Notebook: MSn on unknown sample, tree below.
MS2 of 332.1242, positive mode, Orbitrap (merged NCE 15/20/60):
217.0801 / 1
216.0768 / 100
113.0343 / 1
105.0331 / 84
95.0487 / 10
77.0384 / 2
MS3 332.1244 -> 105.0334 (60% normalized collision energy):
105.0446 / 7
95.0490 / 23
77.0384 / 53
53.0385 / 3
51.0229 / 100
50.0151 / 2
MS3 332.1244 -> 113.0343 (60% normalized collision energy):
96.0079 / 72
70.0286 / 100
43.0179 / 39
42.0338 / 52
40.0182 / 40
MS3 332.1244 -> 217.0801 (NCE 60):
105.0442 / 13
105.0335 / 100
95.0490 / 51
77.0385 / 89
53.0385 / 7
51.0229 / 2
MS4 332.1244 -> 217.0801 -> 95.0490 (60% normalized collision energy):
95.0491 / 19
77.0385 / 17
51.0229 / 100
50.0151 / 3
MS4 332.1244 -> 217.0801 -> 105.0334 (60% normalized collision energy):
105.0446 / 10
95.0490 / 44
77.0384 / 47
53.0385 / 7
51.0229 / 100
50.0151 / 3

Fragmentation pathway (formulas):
C16H18N3O5+ -(C9H13N3O4)-> C7H5O+
Q: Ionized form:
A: [M+H]+
Q: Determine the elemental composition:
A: C16H17N3O5
Q: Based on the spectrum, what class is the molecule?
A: Nucleosides, nucleotides, and analogues > Pyrimidine nucleosides > Pyrimidine 2-deoxyribonucleosides
Q: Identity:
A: N4-Benzoyl-2'-deoxycytidine
Q: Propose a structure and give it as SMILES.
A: O=C(Nc1ccn(C2CC(O)C(CO)O2)c(=O)n1)c1ccccc1
